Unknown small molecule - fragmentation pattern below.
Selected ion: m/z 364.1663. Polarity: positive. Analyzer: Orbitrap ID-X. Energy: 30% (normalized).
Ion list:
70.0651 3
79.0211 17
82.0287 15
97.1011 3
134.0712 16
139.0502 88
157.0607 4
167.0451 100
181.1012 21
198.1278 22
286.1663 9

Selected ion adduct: [M+H]+
Exact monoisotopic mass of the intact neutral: 363.1583
Major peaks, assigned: 198.1278 C14H16N+; 181.1012 C14H13+; 167.0451 C7H7N2O3+; 139.0502 C6H7N2O2+; 82.0287 C4H4NO+
Which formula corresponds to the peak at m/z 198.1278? C14H16N+
Loss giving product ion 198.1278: C7H6N2O3
Elemental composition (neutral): C21H21N3O3
Please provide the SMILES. C1(c2cccc3ccccc23)CCCN1C(=O)Cn1ccc(=O)n(C)c1=O
